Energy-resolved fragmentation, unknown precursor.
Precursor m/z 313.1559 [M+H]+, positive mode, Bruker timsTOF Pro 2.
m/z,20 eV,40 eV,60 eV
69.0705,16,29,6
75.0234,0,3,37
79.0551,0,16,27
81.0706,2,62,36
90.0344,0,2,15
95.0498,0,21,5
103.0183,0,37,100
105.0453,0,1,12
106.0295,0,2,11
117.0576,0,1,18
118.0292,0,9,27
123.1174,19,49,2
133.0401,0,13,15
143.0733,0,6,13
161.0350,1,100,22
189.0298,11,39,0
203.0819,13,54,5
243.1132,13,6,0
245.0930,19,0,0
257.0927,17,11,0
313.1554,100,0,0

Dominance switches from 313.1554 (C18H21N2O3+) to 103.0183 (C7H3O+) across the collision energy range.
1. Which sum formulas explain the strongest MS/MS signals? 257.0927 C14H13N2O3+, 245.0930 C13H13N2O3+, 243.1132 C14H15N2O2+, 203.0819 C11H11N2O2+, 189.0298 C9H5N2O3+, 161.0350 C8H5N2O2+, 143.0733 C10H9N+, 133.0401 C7H5N2O+
2. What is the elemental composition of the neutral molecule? C18H20N2O3
3. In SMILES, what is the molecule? CC(C)=CC1C(C(=O)Nc2ccc3c(c2)C(=O)NC3=O)C1(C)C
